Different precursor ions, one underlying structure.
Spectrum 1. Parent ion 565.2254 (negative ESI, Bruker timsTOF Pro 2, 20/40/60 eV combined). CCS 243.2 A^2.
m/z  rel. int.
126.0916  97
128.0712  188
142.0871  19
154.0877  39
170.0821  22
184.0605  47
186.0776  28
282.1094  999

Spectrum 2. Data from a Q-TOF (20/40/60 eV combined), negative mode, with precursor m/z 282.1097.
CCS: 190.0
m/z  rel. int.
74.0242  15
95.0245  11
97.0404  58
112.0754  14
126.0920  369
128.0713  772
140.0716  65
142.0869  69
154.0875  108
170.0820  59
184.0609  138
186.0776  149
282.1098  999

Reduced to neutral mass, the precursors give 283.1163 from 565.2254 as [2M-H]-; 283.1170 from 282.1097 as [M-H]-.
formula	C12H17N3O5
fragments	from the [M-H]- precursor, 186.0776 C8H12NO4-; 184.0609 C8H10NO4-; 154.0875 C8H12NO2-; 128.0713 C6H10NO2-; 126.0920 C7H12NO-
smiles	Cc1noc(COCC(=O)N2CCCC(C(=O)O)C2)n1
